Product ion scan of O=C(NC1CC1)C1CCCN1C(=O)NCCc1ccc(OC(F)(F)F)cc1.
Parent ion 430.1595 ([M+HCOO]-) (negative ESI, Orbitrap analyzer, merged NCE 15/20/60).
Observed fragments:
#peak_mz,int,label
44.998,0.19,
54.034,0.04,C3H4N-
125.071,0.03,C6H9N2O-
151.087,0.03,C8H11N2O-
153.103,1.00,C8H13N2O-
384.154,0.55,C18H21F3N3O3-
